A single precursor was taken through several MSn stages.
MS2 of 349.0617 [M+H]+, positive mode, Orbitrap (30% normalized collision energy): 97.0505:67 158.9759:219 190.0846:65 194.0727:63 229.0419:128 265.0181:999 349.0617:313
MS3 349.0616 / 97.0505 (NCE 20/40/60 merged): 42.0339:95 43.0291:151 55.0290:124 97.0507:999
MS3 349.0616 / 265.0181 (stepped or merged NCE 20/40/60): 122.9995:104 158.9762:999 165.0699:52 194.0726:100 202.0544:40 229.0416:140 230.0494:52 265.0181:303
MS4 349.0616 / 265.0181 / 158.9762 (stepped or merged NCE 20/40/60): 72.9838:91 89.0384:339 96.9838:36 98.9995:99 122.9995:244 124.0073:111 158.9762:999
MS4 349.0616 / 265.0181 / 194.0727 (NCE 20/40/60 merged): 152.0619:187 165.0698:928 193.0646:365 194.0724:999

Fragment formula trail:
C16H15Cl2N4O+, minus C13H10Cl2O gives C3H5N4+
C16H15Cl2N4O+, minus C2H4N4 gives C14H11Cl2O+, minus C7H6O gives C7H5Cl2+
C16H15Cl2N4O+, minus C2H4N4 gives C14H11Cl2O+, minus Cl2H gives C14H10O+
From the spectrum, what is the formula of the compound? C16H14Cl2N4O. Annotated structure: Clc1cccc(Cl)c1COc1cccc(CNc2ncn[nH]2)c1.
